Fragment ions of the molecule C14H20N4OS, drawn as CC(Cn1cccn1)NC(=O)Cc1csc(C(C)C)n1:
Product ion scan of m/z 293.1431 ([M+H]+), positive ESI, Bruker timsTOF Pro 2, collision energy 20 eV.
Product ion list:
strong (>30%): 126.1030 [C6H12N3+] 168.0485 [C8H10NOS+] 225.1064 [C11H17N2OS+] 293.1443 [C14H21N4OS+]
medium (5-30%): 167.0646 [C8H11N2S+]
weak (<5%): 109.0765 [C6H9N2+] 140.0534 [C7H10NS+] 275.1333 [C14H19N4S+]
CCS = 167.9
